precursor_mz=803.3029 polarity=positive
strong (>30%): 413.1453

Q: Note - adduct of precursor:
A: [2M+Na]+
Q: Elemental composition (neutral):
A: C21H21F3N2O2
Q: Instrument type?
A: Bruker timsTOF Pro 2
Q: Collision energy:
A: 40 eV
Q: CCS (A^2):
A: 272.8
